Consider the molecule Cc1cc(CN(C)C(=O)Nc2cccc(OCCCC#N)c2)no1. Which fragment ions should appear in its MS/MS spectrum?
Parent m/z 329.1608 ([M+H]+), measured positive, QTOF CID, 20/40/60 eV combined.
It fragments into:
DOMINANT, over 30% at m/z 127.088 [C6H11N2O+].
INTERMEDIATE, 5 to 30% at m/z 96.046 [C5H6NO+]; 153.067 [C7H9N2O2+].
MINOR, up to 5% at m/z 84.045 [C4H6NO+].
Ion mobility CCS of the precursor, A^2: 176.8
